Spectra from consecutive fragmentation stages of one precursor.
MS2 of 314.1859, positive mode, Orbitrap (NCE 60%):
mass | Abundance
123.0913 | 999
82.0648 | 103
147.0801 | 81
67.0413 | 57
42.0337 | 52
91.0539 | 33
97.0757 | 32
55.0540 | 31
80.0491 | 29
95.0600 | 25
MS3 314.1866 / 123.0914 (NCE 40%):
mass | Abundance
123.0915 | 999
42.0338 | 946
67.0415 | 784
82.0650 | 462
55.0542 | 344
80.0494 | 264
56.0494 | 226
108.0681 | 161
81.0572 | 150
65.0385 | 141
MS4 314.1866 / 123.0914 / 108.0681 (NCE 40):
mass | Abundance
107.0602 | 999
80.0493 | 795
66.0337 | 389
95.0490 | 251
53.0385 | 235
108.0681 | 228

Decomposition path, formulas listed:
C18H24N3O2+, minus C11H13NO2 gives C7H11N2+, minus CH3 gives C6H8N2+
Which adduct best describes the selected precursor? [M+H]+
What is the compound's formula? C18H23N3O2
Tentative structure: COc1ccc2c(c1)C(C(=O)NC(C)c1cn(C)nc1C)CC2
